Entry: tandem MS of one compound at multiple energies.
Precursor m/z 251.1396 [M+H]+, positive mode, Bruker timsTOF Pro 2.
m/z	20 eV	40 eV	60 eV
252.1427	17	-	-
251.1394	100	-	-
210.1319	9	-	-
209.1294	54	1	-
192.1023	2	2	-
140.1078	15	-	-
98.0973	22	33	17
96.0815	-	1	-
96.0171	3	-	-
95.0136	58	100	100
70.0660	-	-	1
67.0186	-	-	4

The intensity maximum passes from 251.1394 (C13H19N2O3+) at low energy to 95.0136 (C5H3O2+) at high energy.
FRAGMENTS: 209.1294 C11H17N2O2+; 140.1078 C8H14NO+; 98.0973 C6H12N+; 95.0136 C5H3O2+
FORMULA: C13H18N2O3
SMILES: CC(=O)N1CCC(CNC(=O)c2ccoc2)CC1
